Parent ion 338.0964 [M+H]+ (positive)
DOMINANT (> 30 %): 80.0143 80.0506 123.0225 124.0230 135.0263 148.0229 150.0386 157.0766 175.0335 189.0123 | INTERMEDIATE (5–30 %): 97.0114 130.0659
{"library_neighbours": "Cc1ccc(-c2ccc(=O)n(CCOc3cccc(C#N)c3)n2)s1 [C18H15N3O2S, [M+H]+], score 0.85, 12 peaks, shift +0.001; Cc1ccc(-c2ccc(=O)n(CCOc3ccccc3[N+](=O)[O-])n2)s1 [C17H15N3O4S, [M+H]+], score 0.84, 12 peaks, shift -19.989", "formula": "C18H15N3O2S", "fragments": "189.0123 C9H5N2OS+; 175.0335 C9H7N2S+; 80.0143 C4H2NO+", "smiles": "Cc1ccc(-c2ccc(=O)n(CCOc3ccc(C#N)cc3)n2)s1", "name": "4-{2-[3-(5-methylthiophen-2-yl)-6-oxo-1,6-dihydropyridazin-1-yl]ethoxy}benzonitrile", "instrument": "Bruker timsTOF Pro 2", "collision_energy": "60 eV", "ccs": "186.7"}
